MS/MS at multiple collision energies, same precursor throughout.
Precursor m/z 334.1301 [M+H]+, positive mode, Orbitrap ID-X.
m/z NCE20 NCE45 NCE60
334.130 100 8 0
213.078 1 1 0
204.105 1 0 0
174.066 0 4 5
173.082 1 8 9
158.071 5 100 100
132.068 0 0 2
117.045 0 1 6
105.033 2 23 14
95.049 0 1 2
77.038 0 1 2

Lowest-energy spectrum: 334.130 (C18H16N5O2+) on top. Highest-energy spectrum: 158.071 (C9H8N3+) on top.
Fragments: 158.071 C9H8N3+, 105.033 C7H5O+
Formula: C18H15N5O2
Name: N-{[3-(1-METHYL-1H-1,3-BENZODIAZOL-5-YL)-1,2,4-OXADIAZOL-5-YL]METHYL}BENZAMIDE
Smiles: c12ccc(-c3noc(CNC(=O)c4ccccc4)n3)cc1ncn2C
